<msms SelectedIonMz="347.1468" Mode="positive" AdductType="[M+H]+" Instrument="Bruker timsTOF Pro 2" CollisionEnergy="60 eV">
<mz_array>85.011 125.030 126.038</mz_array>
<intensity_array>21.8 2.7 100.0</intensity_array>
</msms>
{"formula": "C15H26N2O3S2", "smiles": "CCC(CC)(CC)NC(=O)Cc1sc(CS(C)(=O)=O)nc1C"}
